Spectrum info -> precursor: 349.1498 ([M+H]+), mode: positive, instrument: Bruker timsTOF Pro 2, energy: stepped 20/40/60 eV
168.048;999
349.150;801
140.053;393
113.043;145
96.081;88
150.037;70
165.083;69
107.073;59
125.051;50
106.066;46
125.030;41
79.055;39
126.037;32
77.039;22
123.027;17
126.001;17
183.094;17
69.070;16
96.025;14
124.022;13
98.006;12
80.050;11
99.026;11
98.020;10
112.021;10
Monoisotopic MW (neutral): 348.1420
Neutral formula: C17H21FN4OS
What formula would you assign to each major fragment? 168.048 C8H10NOS+; 150.037 C8H8NS+; 140.053 C7H10NS+
IHD? 9
Connectivity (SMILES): CC(C)(C)c1ncsc1C(=O)NC1CCN(c2ncccc2F)C1
